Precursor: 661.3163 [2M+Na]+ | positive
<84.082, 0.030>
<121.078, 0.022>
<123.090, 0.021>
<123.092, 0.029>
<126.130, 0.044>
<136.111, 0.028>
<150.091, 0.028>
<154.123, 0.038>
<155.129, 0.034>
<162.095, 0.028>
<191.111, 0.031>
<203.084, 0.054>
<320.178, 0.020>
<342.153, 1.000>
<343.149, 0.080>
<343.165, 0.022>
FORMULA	C15H21N5O3
FRAGMENTS	342.153 C15H21N5NaO3+
GROUPS	tertiary amine, piperidine, pyrimidine
SMILES	CCCN1CCCC(c2nc(-c3cn(C)c(=O)[nH]c3=O)no2)C1
INSTRUMENT	Bruker timsTOF Pro 2
COLLISION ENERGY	60 eV
CCS	254.6
